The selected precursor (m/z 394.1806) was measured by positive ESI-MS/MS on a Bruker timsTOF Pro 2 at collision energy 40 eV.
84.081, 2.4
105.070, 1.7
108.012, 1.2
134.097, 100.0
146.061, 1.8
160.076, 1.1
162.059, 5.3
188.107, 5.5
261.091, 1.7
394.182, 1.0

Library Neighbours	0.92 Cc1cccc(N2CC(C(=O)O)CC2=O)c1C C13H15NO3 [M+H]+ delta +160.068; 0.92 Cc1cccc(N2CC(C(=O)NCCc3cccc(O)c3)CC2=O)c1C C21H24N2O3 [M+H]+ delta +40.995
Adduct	[M+H]+
Neutral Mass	393.1722
Candidate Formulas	C20H23N7S (-0.6 ppm), C19H27N3O4S (+2.8 ppm), C17H24FN7OS (-3.5 ppm), C16H31N3O4S2 (-5.8 ppm), C16H29ClFN5OS (-8.2 ppm); 90 CHNOPSFCl formulas within 10 ppm
Formula	C19H27N3O4S
Diagnostic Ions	84.081 = tetrahydropyridinium (piperidine type)
Smiles	Cc1cccc(N2CC(C(=O)NC3CCN(S(C)(=O)=O)CC3)CC2=O)c1C
Name	1-(2,3-dimethylphenyl)-N-(1-methanesulfonylpiperidin-4-yl)-5-oxopyrrolidine-3-carboxamide
